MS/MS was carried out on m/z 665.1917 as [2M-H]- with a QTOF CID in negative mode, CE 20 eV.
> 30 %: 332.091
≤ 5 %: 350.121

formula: C15H15F4NO3
